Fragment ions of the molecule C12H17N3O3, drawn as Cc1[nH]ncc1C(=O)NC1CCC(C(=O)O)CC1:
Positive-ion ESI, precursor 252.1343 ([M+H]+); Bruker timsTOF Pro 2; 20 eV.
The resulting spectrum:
- abundant [> 30 %]: 109.040 [C5H5N2O+]
- less abundant [5–30 %]: 126.092 [C7H12NO+],144.103 [C7H14NO2+],252.135 [C12H18N3O3+]
- low abundance [≤ 5 %]: 126.067 [C5H8N3O+]
